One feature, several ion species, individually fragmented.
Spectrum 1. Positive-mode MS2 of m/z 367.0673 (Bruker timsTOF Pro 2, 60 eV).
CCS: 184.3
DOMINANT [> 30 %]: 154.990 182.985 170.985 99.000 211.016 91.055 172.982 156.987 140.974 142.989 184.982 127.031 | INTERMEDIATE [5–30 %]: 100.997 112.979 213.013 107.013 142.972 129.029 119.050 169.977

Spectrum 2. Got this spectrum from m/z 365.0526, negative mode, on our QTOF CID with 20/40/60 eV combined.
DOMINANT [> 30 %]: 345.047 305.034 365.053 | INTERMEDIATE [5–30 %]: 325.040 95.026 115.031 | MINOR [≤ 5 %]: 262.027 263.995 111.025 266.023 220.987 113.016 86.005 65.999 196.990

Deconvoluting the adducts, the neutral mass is 366.0600 from 367.0673 as [M+H]+; 366.0599 from 365.0526 as [M-H]-.
Elemental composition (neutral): C14H14ClF3N2O4
Annotated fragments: from the [M-H]- precursor, 345.047 C14H12ClF2N2O4-; 325.040 C14H11ClFN2O4-; 305.034 C14H10ClN2O4-; 115.031 C4H4FN2O-; 95.026 C4H3N2O-
Propose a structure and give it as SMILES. O=C(CNC(=O)c1cc(Cl)c2c(c1)OCCCO2)NCC(F)(F)F
